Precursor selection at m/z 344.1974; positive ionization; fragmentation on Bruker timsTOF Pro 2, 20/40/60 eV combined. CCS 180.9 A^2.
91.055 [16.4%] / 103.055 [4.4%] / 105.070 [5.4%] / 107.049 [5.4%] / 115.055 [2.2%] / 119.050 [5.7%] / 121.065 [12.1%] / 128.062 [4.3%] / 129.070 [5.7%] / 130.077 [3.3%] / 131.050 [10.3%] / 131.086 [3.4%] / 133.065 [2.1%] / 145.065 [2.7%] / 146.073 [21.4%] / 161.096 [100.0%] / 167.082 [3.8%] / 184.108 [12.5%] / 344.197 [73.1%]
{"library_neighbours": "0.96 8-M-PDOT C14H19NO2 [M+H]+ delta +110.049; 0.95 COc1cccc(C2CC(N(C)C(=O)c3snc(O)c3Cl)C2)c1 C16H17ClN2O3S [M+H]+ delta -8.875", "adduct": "[M+H]+", "formula": "C19H25N3O3", "groups": "methoxy, secondary amine, benzene ring", "smiles": "COc1ccc2c(c1)CC(NCC1CCC(c3nc(C)no3)O1)CC2"}
